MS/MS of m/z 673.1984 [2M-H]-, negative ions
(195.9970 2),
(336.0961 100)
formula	C14H19N5OS2
rdbe	8
instrument	Bruker timsTOF Pro 2
collision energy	20 eV
ccs	270.1
